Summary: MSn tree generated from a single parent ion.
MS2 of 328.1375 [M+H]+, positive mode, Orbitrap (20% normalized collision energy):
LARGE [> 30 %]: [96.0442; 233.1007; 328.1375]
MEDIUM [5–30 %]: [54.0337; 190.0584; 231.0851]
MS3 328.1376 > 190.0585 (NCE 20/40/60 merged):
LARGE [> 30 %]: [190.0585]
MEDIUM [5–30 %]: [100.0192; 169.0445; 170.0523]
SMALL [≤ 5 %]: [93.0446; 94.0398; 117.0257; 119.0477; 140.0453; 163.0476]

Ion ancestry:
C14H17F3N5O+ -(C7H10N2O)-> C7H7F3N3+
MolecularFormula: C14H16F3N5O
Give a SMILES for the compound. Cc1oncc1CN1CCN(c2nccc(C(F)(F)F)n2)CC1
